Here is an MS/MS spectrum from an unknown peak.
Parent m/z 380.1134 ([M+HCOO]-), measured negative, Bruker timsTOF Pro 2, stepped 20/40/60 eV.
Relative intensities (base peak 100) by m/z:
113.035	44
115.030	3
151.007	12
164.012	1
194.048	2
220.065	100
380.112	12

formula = C15H18ClN5O2
smiles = CNC(=O)NCC(=O)N1CCN(c2ccc(C#N)cc2Cl)CC1
